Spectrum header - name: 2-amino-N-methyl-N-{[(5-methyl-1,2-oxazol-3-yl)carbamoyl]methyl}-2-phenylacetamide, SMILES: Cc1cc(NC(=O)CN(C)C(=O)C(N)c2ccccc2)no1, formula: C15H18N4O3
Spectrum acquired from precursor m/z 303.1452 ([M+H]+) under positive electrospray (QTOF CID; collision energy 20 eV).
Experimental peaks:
# abundant [30-100%]
99.056 [C4H7N2O+] 106.065 [C7H8N+] 170.093 [C7H12N3O2+] 187.087 [C11H11N2O+] 258.124 [C14H16N3O2+] 286.118 [C15H16N3O3+]
# less abundant [5-30%]
100.040 [C4H6NO2+] 160.076 [C10H10NO+] 188.071 [C11H10NO2+] 205.097 [C11H13N2O2+] 215.081 285.135 [C15H17N4O2+]
# low abundance [0-5%]
139.050 [C6H7N2O2+] 168.078 [C7H10N3O2+] 180.077 [C8H10N3O2+]
CCS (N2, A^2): 173.9
